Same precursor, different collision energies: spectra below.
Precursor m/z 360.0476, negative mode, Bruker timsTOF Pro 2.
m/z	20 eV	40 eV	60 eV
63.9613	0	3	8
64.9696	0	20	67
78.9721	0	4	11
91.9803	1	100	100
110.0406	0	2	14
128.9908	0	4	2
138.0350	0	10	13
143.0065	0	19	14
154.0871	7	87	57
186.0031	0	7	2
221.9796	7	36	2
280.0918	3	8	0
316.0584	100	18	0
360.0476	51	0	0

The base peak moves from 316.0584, C14H16ClFNO2S-, at the lowest energy to 91.9803, CH2NO2S-, at the highest.
State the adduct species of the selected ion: [M-H]-
Molecular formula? C15H17ClFNO4S
Connectivity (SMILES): O=C(O)C1CN(S(=O)(=O)Cc2cc(F)ccc2Cl)CC1C1CC1
